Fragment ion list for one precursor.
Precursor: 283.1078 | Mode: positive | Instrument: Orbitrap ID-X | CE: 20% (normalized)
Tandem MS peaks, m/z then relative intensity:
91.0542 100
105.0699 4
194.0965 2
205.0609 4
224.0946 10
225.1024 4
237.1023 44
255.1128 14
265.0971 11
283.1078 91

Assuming [M+H]+, what neutral mass results? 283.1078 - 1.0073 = 282.1005 Da.
Neutral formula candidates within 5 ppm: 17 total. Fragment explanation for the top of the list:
C7H16FN6O3P -0.1 ppm, 100%
C16H14N2O3 +0.3 ppm, 100%
C10H15N6O2P +3.9 ppm, 62%
Fragment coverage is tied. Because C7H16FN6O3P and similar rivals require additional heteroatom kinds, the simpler C16H14N2O3 is chosen (+0.3 ppm; RDBE 11).
Annotated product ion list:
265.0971 C16H13N2O2+, loss of water (H2O)
255.1128 C15H15N2O2+, loss of carbon monoxide (CO)
237.1023 C15H13N2O+, loss of formic acid (or H2O + CO) (CH2O2)
225.1024 C14H13N2O+, loss of C2H2O2
224.0946 C14H12N2O+, loss of C2H3O2
205.0609 C10H9N2O3+, loss of benzene (C6H6)
91.0542 C7H7+, loss of C9H8N2O3; benzyl/tropylium
Answer: bendazac; C16H14N2O3; O=C(O)COc1nn(Cc2ccccc2)c2ccccc12
